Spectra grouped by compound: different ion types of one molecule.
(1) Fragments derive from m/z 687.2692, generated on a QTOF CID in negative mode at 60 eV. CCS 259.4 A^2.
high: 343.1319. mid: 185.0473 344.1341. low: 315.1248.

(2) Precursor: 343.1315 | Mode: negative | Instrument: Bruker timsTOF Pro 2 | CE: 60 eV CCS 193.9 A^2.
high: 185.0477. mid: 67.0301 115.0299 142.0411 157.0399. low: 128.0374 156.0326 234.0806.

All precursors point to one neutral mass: 344.1382 from 687.2692 as [2M-H]-, 344.1388 from 343.1315 as [M-H]-.
Which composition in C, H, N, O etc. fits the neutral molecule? C19H16N6O
Annotate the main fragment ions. from the [2M-H]- precursor, 343.1319 C19H15N6O-; 185.0473 C9H5N4O-
Canonical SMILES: O=C(Nc1cccc(-c2nnc[nH]2)c1)c1cccc(Cn2ccnc2)c1
